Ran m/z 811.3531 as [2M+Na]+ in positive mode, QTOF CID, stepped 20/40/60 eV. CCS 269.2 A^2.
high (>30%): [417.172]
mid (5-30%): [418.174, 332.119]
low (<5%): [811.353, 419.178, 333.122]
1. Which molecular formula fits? C19H24F2N4O3
